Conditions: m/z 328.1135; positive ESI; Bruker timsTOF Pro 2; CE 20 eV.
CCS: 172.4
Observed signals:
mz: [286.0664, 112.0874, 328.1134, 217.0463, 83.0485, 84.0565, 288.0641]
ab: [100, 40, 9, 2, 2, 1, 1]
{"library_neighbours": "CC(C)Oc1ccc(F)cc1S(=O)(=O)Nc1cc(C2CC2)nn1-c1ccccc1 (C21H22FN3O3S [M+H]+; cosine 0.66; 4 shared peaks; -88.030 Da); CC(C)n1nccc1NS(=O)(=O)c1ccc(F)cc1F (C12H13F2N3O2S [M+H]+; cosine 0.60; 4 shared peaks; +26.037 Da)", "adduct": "[M+H]+", "formula": "C14H18FN3O3S", "fragments": "286.0664 C11H13FN3O3S+; 112.0874 C5H10N3+", "neutral_losses": "C3H6 (propene) to 286.0664", "smiles": "N(c1ccnn1CC)S(=O)(=O)c1cc(F)ccc1OC(C)C"}
